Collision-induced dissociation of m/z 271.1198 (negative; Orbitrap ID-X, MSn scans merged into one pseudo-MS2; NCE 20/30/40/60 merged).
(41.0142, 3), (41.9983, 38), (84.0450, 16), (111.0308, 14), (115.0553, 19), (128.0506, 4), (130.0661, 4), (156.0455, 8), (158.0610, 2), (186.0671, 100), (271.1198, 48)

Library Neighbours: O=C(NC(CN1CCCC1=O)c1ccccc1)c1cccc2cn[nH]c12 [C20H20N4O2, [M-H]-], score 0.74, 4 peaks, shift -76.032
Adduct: [M-H]-
Neutral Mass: 272.1273
Candidate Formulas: C14H16N4O2 (-0.9 ppm), C11H20ClF3N2 (+1.3 ppm), C6H18ClFN8O (-2.0 ppm), C13H20O6 (+4.0 ppm); 11 CHNOPSFCl formulas within 5 ppm
Formula: C14H16N4O2
Fragments: 186.0671 C10H8N3O-, 84.0450 C4H6NO-, 41.9983 CNO-
Diagnostic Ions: 41.9983 = cyanate
Rdbe: 9
Smiles: O=C(NC(Cc1ccccc1)c1n[nH]c(=O)[nH]1)C1CC1
